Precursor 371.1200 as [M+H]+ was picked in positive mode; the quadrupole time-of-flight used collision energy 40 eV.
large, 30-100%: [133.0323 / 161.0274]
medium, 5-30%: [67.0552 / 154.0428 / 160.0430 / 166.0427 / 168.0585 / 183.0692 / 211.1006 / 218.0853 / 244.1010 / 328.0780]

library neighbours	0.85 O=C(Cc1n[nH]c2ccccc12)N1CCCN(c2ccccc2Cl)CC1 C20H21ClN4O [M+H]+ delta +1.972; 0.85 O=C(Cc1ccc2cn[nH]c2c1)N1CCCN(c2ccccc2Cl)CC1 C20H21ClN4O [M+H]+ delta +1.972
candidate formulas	C16H28Cl2O3S (-2.4 ppm), C17H23ClN2O3S (+2.5 ppm), C16H25Cl2FO4 (+3.6 ppm); 123 CHNOPSFCl formulas within 10 ppm
formula	C17H23ClN2O3S
precursor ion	C17H24ClN2O3S+
fragments	211.1006 C11H16ClN2+; 161.0274 C6H9O3S+; 133.0323 C5H9O2S+
smiles	O=C(C1CCS(=O)(=O)CC1)N1CCCN(c2ccccc2Cl)CC1
